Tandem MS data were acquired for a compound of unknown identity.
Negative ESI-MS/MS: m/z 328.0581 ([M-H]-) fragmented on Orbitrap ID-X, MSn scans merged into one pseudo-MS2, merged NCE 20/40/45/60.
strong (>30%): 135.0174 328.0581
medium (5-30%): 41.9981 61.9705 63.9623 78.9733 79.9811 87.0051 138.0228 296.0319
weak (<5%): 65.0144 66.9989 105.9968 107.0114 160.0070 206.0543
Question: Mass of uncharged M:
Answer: 329.0657
Question: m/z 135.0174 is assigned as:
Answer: C4H2F3N2-
Question: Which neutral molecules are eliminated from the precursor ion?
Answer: CH4O (methanol) to 296.0319
Question: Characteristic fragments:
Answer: 41.9981 = cyanate
Question: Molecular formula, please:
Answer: C10H14F3N3O4S
Question: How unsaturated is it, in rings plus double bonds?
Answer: 4
Question: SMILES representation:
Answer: n1(C(C)C(=O)NS(=O)(=O)CCOC)ccc(C(F)(F)F)n1
